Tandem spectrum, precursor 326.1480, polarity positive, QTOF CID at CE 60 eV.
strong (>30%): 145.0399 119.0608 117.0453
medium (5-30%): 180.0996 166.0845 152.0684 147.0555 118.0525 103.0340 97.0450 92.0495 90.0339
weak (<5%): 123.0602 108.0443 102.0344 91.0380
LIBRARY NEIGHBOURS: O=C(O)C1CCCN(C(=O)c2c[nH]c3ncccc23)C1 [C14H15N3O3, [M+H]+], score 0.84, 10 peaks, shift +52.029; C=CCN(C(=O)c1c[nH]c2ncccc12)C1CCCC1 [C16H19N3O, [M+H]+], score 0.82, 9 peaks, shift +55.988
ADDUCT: [M+H]+
FORMULA: C16H18F3N3O
GROUPS: amide, pyridine, piperidine, trifluoromethyl
SMILES: CC1(C)CN(C(=O)c2c[nH]c3ncccc23)CCC1C(F)(F)F
